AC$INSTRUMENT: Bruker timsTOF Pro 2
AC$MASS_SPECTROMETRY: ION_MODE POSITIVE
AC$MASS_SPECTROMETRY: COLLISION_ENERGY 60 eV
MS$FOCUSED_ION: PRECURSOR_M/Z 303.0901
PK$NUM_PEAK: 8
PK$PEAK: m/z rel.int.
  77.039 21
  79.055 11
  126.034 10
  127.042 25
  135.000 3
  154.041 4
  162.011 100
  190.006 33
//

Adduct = [M+H]+
Formula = C16H15ClN2O2
Smiles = O=C(NC1C=CC(CO)C1)c1cc(Cl)cc2cccnc12
